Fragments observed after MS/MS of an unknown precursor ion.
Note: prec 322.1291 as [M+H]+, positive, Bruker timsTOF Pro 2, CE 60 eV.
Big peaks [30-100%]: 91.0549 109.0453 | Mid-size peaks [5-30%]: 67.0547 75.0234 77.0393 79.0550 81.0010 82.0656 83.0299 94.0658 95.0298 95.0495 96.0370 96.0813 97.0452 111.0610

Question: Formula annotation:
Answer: C14H21F2NO3S
Question: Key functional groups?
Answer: amide; piperidine
Question: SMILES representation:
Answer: CC12CCN(C(=O)CC3(CS(C)(=O)=O)CC3)CC1C2(F)F
Question: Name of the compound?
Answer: 1-{7,7-difluoro-6-methyl-3-azabicyclo[4.1.0]heptan-3-yl}-2-[1-(methanesulfonylmethyl)cyclopropyl]ethan-1-one
